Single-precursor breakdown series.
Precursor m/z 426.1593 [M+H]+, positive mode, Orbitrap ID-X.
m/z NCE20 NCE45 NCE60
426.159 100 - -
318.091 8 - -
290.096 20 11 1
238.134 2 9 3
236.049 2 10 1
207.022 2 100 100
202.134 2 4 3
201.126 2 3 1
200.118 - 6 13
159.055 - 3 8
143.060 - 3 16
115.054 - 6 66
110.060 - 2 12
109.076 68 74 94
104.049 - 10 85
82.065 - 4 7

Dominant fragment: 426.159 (C21H24N5O3S+) at low energy, 207.022 (C9H7N2O2S+) at high energy.
Assign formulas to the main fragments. 290.096 C14H16N3O2S+, 236.049 C10H10N3O2S+, 207.022 C9H7N2O2S+, 200.118 C12H14N3+, 143.060 C9H7N2+, 110.060 C6H8NO+, 109.076 C6H9N2+. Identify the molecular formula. C21H23N5O3S. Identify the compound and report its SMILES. Cc1ccc(NC(=O)C2CCCN(S(=O)(=O)c3cnn(-c4ccccc4)c3)C2)nc1.
